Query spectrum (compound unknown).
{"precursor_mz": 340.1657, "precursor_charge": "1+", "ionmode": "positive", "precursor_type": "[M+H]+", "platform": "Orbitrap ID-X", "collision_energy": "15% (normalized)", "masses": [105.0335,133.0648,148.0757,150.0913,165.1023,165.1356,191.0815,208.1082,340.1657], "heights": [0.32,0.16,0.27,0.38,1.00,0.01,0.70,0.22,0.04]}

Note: [M+H]+ assumed; M = 340.1657 - 1.0073 = 339.1584 Da.
For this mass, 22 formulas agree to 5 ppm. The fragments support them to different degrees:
C19H21N3O3 +0.4 ppm, 100%
C14H22ClN7O +2.9 ppm, 77%
C16H22FN3O4 -3.0 ppm, 100%
C13H22N7O2P +3.4 ppm, 100%
C12H18FN9O2 +4.9 ppm, 100%
Fragment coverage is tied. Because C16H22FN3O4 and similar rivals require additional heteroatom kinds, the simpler C19H21N3O3 is chosen (+0.4 ppm; RDBE 11).
Subformula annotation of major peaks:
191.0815 C10H11N2O2+, loss of C9H11NO
165.1023 C9H13N2O+, loss of C10H9NO2
150.0913 C9H12NO+, loss of C10H10N2O2
148.0757 C9H10NO+, loss of C10H12N2O2
105.0335 C7H5O+, loss of C12H17N3O2; benzoyl
Q: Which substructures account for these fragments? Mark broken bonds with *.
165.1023 *NCCNC(=O)c1ccccc1
105.0335 *C(=O)c1ccccc1
With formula C19H21N3O3, the structure that explains the spectrum is O=C(NCCNC(=O)c1ccccc1)NC1c2ccccc2CC1O.
